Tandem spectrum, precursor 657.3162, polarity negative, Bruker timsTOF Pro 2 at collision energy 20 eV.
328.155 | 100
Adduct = [2M-H]-
Formula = C19H23NO4
Fragments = 328.155 C19H22NO4-
